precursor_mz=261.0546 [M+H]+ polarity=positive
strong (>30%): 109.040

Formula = C12H9ClN4O
Precursor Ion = C12H10ClN4O+
Smiles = c1(-c2cccc(Cl)c2)noc(-c2cc(C)n[nH]2)n1
Instrument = Bruker timsTOF Pro 2
Collision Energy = stepped 20/40/60 eV
Ccs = 158.2
